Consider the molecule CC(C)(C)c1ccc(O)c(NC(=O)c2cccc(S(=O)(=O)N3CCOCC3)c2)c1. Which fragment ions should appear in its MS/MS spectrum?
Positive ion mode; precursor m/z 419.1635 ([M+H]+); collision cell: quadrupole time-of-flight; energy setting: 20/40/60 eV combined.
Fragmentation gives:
77.0389,7 <C6H5+>
86.0602,5 <C4H8NO+>
93.0335,3 <C6H5O+>
104.0260,3 <C7H4O+>
105.0337,39 <C7H5O+>
120.0208,5 <C7H4O2+>
121.0284,13 <C7H5O2+>
168.9958,39 <C7H5O3S+>
170.9917,2
186.0553,16
206.0816,5
212.0706,2 <C13H10NO2+>
254.0487,100 <C11H12NO4S+>
256.0472,7
363.1014,49 <C17H19N2O5S+>
365.1001,4
419.1642,61 <C21H27N2O5S+>
CCS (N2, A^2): 210.5
